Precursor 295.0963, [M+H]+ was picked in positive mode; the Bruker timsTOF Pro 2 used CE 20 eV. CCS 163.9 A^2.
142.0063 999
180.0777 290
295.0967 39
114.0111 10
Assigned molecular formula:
C13H15ClN4O2
Annotate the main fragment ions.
142.0063 C6H5ClNO+
Rings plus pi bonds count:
8
Can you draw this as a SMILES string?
Cc1noc(C2CCN(C(=O)c3cc(Cl)cn3C)C2)n1
